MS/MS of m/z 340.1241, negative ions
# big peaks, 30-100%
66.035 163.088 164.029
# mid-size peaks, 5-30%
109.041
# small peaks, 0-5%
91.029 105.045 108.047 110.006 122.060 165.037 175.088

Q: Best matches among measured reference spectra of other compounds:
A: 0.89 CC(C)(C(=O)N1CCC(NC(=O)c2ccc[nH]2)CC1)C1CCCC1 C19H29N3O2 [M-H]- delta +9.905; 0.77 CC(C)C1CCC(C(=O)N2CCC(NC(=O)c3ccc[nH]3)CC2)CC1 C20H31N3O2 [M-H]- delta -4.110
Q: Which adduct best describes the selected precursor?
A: [M-H]-
Q: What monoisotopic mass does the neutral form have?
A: 341.1310
Q: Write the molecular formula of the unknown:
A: C17H19N5OS
Q: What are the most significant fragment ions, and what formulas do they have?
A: 175.088 C10H11N2O-, 164.029 C7H6N3S-, 163.088 C9H11N2O-, 109.041 C5H5N2O-, 66.035 C4H4N-
Q: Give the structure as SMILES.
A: Cc1cc2c(N3CCC(NC(=O)c4ccc[nH]4)CC3)ncnc2s1
Q: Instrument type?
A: Bruker timsTOF Pro 2
Q: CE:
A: 40 eV
Q: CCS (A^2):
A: 192.2
